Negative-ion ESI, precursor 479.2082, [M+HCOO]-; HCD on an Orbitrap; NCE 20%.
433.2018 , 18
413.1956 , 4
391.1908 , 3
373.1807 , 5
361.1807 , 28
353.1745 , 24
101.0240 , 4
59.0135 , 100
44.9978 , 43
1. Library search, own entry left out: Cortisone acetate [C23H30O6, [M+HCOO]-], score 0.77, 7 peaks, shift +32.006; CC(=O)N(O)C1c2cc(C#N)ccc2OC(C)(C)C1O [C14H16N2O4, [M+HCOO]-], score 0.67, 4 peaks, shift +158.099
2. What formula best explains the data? C24H31FO6
3. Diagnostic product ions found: 59.0135 = acetate or sugar cross-ring ion
4. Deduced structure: C1=CC2(C)C(=CC1=O)CCC1C3CC(C)C(O)(C(=O)COC(C)=O)C3(C)CC(O)C12F
5. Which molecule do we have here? Dexamethasone acetate
